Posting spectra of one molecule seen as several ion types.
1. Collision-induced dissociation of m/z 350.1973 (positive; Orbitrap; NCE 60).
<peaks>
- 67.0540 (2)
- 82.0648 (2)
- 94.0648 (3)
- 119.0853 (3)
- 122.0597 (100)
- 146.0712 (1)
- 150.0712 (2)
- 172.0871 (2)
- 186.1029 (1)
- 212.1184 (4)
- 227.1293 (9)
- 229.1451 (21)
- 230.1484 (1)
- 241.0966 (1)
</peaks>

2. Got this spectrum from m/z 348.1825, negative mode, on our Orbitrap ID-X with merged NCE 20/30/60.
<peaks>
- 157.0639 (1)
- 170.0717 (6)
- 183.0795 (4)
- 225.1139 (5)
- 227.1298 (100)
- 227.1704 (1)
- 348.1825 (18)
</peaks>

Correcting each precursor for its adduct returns 349.1900 from 350.1973 as [M+H]+; 349.1898 from 348.1825 as [M-H]-.
1. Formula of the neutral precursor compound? C20H23N5O
2. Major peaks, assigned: from the [M-H]- precursor, 227.1298 C13H15N4-, 225.1139 C13H13N4-, 183.0795 C11H9N3-, 170.0717 C10H8N3-
3. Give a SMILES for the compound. Cc1cc(C(=O)N2CCC(c3nc(-c4ccccc4)n[nH]3)CC2)c(C)[nH]1
